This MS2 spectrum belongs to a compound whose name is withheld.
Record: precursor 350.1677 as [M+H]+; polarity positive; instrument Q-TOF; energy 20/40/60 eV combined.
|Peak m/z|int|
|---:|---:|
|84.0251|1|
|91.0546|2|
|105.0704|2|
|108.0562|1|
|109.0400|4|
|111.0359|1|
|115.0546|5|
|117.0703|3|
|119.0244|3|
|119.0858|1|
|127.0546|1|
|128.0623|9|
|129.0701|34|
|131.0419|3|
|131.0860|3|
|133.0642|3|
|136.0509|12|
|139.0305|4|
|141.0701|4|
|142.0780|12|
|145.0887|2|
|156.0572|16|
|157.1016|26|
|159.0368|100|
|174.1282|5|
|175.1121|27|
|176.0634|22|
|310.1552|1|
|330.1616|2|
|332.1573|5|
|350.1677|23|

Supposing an [M+H]+ ion, M works out to 350.1677 - 1.0073 = 349.1604 Da.
Of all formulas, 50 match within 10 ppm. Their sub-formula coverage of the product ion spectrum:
C18H21F2N3O2 +0.7 ppm, 97%
C19H25FNO2P -0.8 ppm, 92%
C11H18F3N9O +5.1 ppm, 83%
The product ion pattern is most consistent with C18H21F2N3O2 (mass error +0.7 ppm, RDBE 9).
Explaining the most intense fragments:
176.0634 C6H8F2N3O+, loss of C12H14O
175.1121 C12H15O+, loss of C6H7F2N3O
159.0368 C6H5F2N2O+, loss of C12H17NO
157.1016 C12H13+, loss of C6H9F2N3O2
156.0572 C6H7FN3O+, loss of C12H15FO
142.0780 C6H9FN3+, loss of C12H13FO2
136.0509 C6H6N3O+, loss of C12H16F2O
129.0701 C10H9+, loss of C8H13F2N3O2
128.0623 C5H7FN3+, loss of C13H15FO2
Which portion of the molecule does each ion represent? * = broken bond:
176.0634 *NC(=O)c1cnn(C)c1C(F)F
175.1121 *CC1(CC)OCCc2ccccc21
159.0368 *C(=O)c1cnn(C)c1C(F)F
136.0509 *CNC(=O)c1cnn(C)c1*
Identified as CCC1(CNC(=O)c2cnn(C)c2C(F)F)OCCc2ccccc21 (molecular formula C18H21F2N3O2).
Record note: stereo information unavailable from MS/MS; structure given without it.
